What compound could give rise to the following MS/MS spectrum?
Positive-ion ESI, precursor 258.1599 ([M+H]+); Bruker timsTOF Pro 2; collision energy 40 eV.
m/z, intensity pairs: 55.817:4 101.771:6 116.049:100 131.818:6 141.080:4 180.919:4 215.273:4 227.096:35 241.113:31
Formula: C15H19N3O
Smiles: c1cc(C#N)ccc1CN1C(C)C(=O)NC(C)C1C
